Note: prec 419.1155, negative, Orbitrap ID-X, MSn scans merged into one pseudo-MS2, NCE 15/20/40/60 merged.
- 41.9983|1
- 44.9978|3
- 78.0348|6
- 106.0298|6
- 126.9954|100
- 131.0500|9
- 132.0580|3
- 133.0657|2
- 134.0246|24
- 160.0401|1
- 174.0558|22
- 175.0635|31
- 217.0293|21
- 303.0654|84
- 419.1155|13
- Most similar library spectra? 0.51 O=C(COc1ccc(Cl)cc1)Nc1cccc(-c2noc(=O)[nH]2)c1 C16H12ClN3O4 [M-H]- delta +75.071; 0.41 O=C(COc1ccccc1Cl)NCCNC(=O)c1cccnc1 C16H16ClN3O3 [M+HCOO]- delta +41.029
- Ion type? [M-H]-
- How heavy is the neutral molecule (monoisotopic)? 420.1241
- Formula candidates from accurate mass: C13H16F4N10S (+2.7 ppm), C24H21ClN2O3 (-3.1 ppm), C12H26FN4O7PS (-3.8 ppm); 113 CHNOPSFCl formulas within 5 ppm
- Which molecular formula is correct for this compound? C24H21ClN2O3
- Assign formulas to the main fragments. 303.0654 C16H14ClNO3-, 174.0558 C10H8NO2-, 134.0246 C7H4NO2-, 131.0500 C9H7O-, 126.9954 C6H4ClO-
- Anyone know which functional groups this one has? amide, nitrile, benzene ring, aryl chloride
- SMILES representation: CC(C)(Oc1ccc(Cl)cc1)C(=O)Nc1ccc(OCc2ccc(C#N)cc2)cc1
- Common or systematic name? AMPK activator 4
